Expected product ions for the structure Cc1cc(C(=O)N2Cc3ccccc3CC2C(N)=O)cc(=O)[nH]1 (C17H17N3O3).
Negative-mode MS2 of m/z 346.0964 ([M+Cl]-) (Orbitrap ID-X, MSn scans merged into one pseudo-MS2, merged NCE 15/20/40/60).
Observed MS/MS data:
m/z           intensità (%)
41.9982       34
80.0505       8
108.0452      32
136.0403      5
151.0513      9
158.0611      6
310.1191      100
